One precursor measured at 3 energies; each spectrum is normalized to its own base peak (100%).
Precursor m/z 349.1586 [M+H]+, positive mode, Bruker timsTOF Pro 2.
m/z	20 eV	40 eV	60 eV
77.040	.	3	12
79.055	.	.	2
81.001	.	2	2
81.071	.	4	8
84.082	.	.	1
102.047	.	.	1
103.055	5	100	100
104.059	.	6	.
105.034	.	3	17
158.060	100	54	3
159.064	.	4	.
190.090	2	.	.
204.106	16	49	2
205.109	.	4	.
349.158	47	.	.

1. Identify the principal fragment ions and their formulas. 204.106 C9H18NO2S+, 158.060 C10H8NO+, 77.040 C6H5+
2. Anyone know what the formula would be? C18H24N2O3S
3. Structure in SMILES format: CN(Cc1ncc(-c2ccccc2)o1)C1CCCCC1S(C)(=O)=O
